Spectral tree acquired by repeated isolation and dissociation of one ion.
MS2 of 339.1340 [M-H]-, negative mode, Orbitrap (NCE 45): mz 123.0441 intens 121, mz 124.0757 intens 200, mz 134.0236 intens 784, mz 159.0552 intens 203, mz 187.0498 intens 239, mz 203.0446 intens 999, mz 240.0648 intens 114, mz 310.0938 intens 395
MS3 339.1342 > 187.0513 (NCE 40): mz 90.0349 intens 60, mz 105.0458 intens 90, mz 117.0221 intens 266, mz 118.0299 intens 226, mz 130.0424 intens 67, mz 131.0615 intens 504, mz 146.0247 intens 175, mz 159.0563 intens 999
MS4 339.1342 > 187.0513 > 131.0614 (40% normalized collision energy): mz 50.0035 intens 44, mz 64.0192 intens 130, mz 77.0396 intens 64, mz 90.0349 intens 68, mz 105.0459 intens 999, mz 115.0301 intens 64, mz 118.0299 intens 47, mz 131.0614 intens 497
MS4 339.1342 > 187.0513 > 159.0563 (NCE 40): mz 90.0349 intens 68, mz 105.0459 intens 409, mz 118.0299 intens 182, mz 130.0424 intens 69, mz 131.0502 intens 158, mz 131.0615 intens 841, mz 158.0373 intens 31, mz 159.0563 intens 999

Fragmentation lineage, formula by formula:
C19H19N2O4- -(C9H12O2)-> C10H7N2O2- -(C2O2)-> C8H7N2-
C19H19N2O4- -(C9H12O2)-> C10H7N2O2- -(CO)-> C9H7N2O-
Formula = C19H20N2O4
Smiles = CCOc1ccc(-c2n[nH]c(C)c2Oc2cccc(OC)c2)c(O)c1
